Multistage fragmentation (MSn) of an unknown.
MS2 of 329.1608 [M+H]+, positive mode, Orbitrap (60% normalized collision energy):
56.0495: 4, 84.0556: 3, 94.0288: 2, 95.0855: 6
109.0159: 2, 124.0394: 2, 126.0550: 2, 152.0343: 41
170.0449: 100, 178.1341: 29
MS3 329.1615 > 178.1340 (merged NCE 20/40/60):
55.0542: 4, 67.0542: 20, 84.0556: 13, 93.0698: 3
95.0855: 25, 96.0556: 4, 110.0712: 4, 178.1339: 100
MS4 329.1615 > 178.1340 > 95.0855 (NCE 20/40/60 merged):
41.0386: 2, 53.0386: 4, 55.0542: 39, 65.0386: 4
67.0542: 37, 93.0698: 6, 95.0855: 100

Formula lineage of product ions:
C17H21N4O3+ -(C7H5NO3)-> C10H16N3+ -(C3H5N3)-> C7H11+
Elemental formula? C17H20N4O3. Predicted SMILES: c1(NC(=O)c2c(OC)cc[nH]c2=O)cc(C2CC3CCC2C3)[nH]n1.
